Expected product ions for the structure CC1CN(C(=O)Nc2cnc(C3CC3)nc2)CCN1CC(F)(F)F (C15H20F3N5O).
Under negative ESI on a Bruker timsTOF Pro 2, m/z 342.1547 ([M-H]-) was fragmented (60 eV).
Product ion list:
| m/z | rel. int. | ion |
|---|---|---|
| 66.036 | 2 |  |
| 68.997 | 3 | CF3- |
| 80.050 | 5 | C5H6N- |
| 103.030 | 7 | C6H3N2- |
| 107.061 | 29 | C6H7N2- |
| 119.025 | 2 | C6H3N2O- |
| 134.072 | 100 | C7H8N3- |
| 160.088 | 5 |  |
Collision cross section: 193.2
